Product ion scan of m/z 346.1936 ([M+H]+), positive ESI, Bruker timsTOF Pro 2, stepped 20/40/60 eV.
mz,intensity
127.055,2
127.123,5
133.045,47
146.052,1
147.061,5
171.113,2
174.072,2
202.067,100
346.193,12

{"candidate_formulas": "C14H27F4N3S (+0.4 ppm), C12H24FN9S (+1.1 ppm), C17H29FNO3P (-1.7 ppm), C19H24FN3O2 (+3.1 ppm), C24H24FN (-8.6 ppm); 39 CHNOPSFCl formulas within 10 ppm", "formula": "C19H24FN3O2", "fragments": "202.067 C12H9FNO+, 127.123 C7H15N2+", "smiles": "n1(C)c(C(=O)N2CCN(CC(C)O)CC2)ccc1-c1ccc(F)cc1"}
